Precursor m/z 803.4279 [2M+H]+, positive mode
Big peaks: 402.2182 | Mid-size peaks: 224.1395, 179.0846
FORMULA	C17H31N5O4S
GROUPS	sulfonamide; urea; piperidine; pyrrolidine
SMILES	CS(=O)(=O)NC1CCCN(C(=O)NC2CCCN(C(=O)N3CCCC3)C2)C1
INSTRUMENT	Bruker timsTOF Pro 2
COLLISION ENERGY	20 eV
CCS	279.9
